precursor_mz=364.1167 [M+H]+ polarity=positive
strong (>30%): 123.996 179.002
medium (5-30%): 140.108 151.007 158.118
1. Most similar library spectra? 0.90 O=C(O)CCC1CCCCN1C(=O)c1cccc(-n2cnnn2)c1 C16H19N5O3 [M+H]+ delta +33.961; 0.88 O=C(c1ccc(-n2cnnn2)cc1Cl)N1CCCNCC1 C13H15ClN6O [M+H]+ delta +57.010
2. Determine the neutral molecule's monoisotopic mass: 363.1098
3. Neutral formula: C16H18ClN5O3
4. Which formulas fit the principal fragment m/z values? 158.118 C8H16NO2+, 140.108 C8H14NO+, 123.996 C6H3ClN+
5. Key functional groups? carboxylic acid, amide, benzene ring, piperidine, aryl chloride
6. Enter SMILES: n1(-c2ccc(C(=O)N3CCCCC3CCC(=O)O)c(Cl)c2)cnnn1
7. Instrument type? Bruker timsTOF Pro 2
8. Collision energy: stepped 20/40/60 eV
9. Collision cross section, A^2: 185.2
